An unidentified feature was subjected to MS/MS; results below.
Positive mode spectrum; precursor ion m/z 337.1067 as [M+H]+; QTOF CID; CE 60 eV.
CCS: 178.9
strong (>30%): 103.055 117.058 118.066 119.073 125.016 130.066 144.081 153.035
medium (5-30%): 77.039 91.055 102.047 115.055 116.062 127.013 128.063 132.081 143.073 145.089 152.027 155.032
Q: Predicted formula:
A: C15H17ClN4O3
Q: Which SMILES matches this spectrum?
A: Cc1nonc1CNC(=O)N1CCOC(c2ccc(Cl)cc2)C1
